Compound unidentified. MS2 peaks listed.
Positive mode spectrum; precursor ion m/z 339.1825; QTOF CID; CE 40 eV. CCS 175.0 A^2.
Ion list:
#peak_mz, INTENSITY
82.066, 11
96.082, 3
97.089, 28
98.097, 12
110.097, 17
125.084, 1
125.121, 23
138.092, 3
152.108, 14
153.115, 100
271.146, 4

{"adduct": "[M+H]+", "formula": "C19H22N4O2", "groups": "amide, nitrile, benzene ring, piperidine, pyrazole", "smiles": "CC(Oc1cccc(C#N)c1)C(=O)N1CCCCC1Cn1cccn1"}
